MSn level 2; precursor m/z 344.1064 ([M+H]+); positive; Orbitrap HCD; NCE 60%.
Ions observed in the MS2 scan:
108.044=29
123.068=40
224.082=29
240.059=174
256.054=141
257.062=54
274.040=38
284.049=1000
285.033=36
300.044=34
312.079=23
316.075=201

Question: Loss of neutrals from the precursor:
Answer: C2H4 (ethylene) to 316.075; C4H8O2 (C4H8O2) to 256.054
Question: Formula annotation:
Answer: C17H17N3O3S
Question: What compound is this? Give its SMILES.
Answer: CCOC(=O)c1sc2ncnc(Nc3ccccc3OC)c2c1C
